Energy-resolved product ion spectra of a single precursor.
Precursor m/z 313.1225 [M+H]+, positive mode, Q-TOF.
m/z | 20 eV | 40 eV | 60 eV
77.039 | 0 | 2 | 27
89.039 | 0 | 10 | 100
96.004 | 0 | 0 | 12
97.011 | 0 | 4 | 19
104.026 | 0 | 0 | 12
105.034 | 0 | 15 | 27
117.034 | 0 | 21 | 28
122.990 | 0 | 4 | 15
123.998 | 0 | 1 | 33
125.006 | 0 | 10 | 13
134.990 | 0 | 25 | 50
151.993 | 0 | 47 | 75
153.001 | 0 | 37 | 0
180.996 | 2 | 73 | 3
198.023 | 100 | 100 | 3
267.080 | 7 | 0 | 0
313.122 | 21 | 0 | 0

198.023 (C8H8NO3S+) is most intense at low collision energy but is overtaken by 89.039 (C7H5+) at high collision energy.
FRAGMENTS	198.023 C8H8NO3S+; 180.996 C8H5O3S+; 153.001 C7H5O2S+; 151.993 C7H4O2S+; 134.990 C7H3OS+; 125.006 C6H5OS+; 123.998 C6H4OS+; 122.990 C6H3OS+
FORMULA	C14H20N2O4S
SMILES	CCOC1CC(NC(=O)c2cc(C)ccc2S(N)(=O)=O)C1
